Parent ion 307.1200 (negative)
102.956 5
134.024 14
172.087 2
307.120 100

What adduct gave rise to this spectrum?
[M-H]-
Possible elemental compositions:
C17H16N4O2 (-0.2 ppm), C13H21FO7 (+0.5 ppm), C10H21F4N2O2P (-1.3 ppm), C9H20N6O4S (+2.0 ppm), C14H22F2O3S (+4.9 ppm); 20 CHNOPSFCl formulas within 5 ppm
Elemental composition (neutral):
C17H16N4O2
What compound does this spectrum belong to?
6-(3,5-DIMETHYL-1H-PYRAZOL-1-YL)-N-(4-HYDROXYPHENYL)PYRIDINE-3-CARBOXAMIDE
Proposed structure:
Cc1cc(C)n(-c2ccc(C(=O)Nc3ccc(O)cc3)cn2)n1
Instrument:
Orbitrap ID-X
CE:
NCE 20%
